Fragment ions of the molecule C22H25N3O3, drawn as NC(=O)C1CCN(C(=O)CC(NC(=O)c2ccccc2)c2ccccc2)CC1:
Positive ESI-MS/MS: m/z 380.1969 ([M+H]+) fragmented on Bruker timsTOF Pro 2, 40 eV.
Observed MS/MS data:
```
#1 Mz 103.0550 Int 14 C8H7+
#2 Mz 105.0344 Int 100 C7H5O+
#3 Mz 110.0613 Int 13 C6H8NO+
#4 Mz 112.0767 Int 65 C6H10NO+
#5 Mz 127.0874 Int 17 C6H11N2O+
#6 Mz 129.1033 Int 25 C6H13N2O+
#7 Mz 131.0501 Int 97 C9H7O+
#8 Mz 210.0924 Int 25 C14H12NO+
```
CCS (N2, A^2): 196.1
